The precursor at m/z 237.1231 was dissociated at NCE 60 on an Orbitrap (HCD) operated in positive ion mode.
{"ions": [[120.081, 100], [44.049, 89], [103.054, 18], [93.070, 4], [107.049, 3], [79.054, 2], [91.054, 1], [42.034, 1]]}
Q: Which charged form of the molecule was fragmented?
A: [M+H]+
Q: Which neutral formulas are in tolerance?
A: C10H18F2N2S (-0.2 ppm), C12H16N2O3 (-1.1 ppm), C7H17ClN6O (+2.5 ppm), C6H17N6O2P (+3.2 ppm)
Q: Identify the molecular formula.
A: C12H16N2O3
Q: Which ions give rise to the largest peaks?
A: 120.081 C8H10N+, 103.054 C8H7+, 93.070 C7H9+, 44.049 C2H6N+
Q: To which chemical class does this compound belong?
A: Organic acids and derivatives > Carboxylic acids and derivatives > Amino acids, peptides, and analogues
Q: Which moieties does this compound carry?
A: carboxylic acid, amide, primary amine, benzene ring
Q: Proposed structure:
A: CC(N)C(=O)NC(Cc1ccccc1)C(=O)O
Q: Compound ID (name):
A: Ala-phe
